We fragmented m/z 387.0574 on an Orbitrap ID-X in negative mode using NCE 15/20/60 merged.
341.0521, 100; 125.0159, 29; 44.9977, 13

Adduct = [M+HCOO]-
Neutral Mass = 342.0594
Candidate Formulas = C18H15ClN2OS (-0.5 ppm), C15H18O5S2 (-1.1 ppm), C9H19N4O4PS2 (+1.9 ppm), C15H10N4O6 (-2.4 ppm), C7H17ClF2N4O5S (+4.6 ppm); 56 CHNOPSFCl formulas within 5 ppm
Formula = C18H15ClN2OS
Fragments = 341.0521 C18H14ClN2OS-, 125.0159 C7H6Cl-
Groups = amide; benzene ring; thiazole; aryl chloride
Smiles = Cc1nc(-c2cccc(NC(=O)Cc3ccc(Cl)cc3)c2)cs1
